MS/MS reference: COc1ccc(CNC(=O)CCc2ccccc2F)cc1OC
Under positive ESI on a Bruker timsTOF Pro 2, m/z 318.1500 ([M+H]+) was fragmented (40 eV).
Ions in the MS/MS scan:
| m/z | rel. int. |
|---|---|
| 91.056 | 3 |
| 107.049 | 10 |
| 108.058 | 8 |
| 123.059 | 2 |
| 135.045 | 4 |
| 151.076 | 100 |
CCS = 173.7
